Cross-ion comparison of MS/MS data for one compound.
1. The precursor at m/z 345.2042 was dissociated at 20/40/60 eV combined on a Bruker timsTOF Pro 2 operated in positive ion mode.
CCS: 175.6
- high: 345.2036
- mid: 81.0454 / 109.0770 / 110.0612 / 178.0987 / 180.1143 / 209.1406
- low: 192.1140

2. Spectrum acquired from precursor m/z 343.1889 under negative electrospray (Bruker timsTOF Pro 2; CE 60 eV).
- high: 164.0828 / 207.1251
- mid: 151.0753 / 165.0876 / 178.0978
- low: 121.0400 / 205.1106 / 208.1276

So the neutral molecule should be 344.1969 from 345.2042 as [M+H]+; 344.1962 from 343.1889 as [M-H]-.
Best-fit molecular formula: C17H24N6O2. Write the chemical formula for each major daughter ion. from the [M-H]- precursor, 207.1251 C10H15N4O-; 205.1106 C10H13N4O-; 178.0978 C9H12N3O-; 164.0828 C8H10N3O-; 121.0400 C6H5N2O-. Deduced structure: CCn1cc(CC(=O)N2CCC(c3cc(O)nc(N(C)C)n3)C2)cn1.
